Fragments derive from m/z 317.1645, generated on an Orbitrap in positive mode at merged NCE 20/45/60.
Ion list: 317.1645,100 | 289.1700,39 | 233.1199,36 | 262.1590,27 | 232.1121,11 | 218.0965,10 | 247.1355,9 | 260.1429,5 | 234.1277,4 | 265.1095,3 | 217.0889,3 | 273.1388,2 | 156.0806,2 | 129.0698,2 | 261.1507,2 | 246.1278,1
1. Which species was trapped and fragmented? [M+H]+
2. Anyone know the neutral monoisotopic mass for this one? 316.1576
3. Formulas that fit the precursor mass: C21H20N2O (-1.1 ppm), C8H25ClN8OS (+3.7 ppm), C10H22F2N4O5 (+4.4 ppm); 16 CHNOPSFCl formulas within 5 ppm
4. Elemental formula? C21H20N2O
5. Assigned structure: Cc1ccc(-c2cc(C(=O)NC3CC3)c3ccccc3n2)c(C)c1
